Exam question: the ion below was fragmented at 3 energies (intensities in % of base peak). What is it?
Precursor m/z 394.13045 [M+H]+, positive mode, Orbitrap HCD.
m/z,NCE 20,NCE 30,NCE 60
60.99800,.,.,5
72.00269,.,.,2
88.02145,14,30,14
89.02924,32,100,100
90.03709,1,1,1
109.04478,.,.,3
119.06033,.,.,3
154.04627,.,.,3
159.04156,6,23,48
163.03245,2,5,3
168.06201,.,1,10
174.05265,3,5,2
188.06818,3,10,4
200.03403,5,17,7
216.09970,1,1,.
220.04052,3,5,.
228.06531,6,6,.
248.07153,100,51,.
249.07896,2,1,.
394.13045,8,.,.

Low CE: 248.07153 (C11H13F3NS+) most intense. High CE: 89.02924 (C3H7NS+) most intense.
{"fragments": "248.07153 C11H13F3NS+; 168.06201 C9H8F2N+; 159.04156 C8H6F3+; 89.02924 C3H7NS+; 88.02145 C3H6NS+", "formula": "C18H18F3N5S", "smiles": "FC(F)(F)c1ccccc1CNCCCSc1nnnn1-c1ccccc1"}
